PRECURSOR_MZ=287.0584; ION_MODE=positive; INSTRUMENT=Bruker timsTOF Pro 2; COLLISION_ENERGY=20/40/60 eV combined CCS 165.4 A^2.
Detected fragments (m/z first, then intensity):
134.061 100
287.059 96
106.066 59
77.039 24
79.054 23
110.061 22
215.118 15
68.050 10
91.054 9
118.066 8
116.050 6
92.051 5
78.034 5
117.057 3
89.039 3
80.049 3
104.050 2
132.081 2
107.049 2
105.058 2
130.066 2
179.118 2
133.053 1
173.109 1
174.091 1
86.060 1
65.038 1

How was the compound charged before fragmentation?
[M+H-CH3OH]+
Fragment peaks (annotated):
134.061 C8H8NO+; 106.066 C7H8N+; 91.054 C7H7+; 79.054 C6H7+; 77.039 C6H5+
Annotate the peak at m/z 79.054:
C6H7+
m/z 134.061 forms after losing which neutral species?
C7H4ClNO
Peaks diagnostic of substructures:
91.054 = benzyl/tropylium, 77.039 = phenyl
Provide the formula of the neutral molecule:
C16H15ClN2O3
Which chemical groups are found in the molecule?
ester, amide, methoxy, aniline nitrogen, benzene ring, aryl chloride
Give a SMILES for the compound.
COC(=O)c1ccc(NCc2cccc(C(N)=O)c2)cc1Cl
